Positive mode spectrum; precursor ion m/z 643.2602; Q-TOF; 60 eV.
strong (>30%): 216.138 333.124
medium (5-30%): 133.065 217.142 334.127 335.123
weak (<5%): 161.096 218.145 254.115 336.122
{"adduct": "[2M+Na]+", "formula": "C15H22N2O3S", "fragments": "333.124 C15H22N2NaO3S+, 216.138 C14H18NO+, 161.096 C11H13O+, 133.065 C9H9O+", "groups": "amide, sulfonamide, benzene ring, pyrrolidine", "smiles": "CNS(=O)(=O)CC1CCCN1C(=O)c1ccc(C)c(C)c1"}
